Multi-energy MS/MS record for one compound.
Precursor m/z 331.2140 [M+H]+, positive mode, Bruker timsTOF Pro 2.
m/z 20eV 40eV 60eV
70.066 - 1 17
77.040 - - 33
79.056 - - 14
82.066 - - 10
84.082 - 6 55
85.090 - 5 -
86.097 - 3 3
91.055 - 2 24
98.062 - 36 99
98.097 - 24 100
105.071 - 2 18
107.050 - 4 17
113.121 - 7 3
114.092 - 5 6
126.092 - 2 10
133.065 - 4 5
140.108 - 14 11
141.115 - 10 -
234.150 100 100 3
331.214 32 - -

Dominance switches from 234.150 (C14H20NO2+) to 98.097 (C6H12N+) across the collision energy range.
Question: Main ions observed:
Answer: 234.150 C14H20NO2+, 141.115 C6H13N4+, 140.108 C8H14NO+, 107.050 C7H7O+, 105.071 C8H9+, 98.097 C6H12N+, 98.062 C5H8NO+, 91.055 C7H7+
Question: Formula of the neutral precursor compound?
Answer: C18H26N4O2
Question: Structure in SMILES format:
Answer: Cc1nnc(CN2CC(COc3ccccc3)OC(C)(C)C2)n1C
